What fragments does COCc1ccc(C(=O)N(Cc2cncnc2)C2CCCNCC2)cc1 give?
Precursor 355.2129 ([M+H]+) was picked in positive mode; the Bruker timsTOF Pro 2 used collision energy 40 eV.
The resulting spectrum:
strong (>30%): 149.060 98.097
medium (5-30%): 89.039
weak (<5%): 121.065
